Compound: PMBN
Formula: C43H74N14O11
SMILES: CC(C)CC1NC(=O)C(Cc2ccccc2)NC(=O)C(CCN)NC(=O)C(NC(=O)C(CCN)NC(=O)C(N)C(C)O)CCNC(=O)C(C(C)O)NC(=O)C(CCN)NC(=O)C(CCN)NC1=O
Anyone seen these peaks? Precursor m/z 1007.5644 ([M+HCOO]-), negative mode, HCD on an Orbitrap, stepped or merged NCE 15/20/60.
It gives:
- strong, >30%: 99.0559 / 116.0825 / 152.0825 / 164.0824 / 173.1038 / 199.1194 / 255.1562 / 917.5293
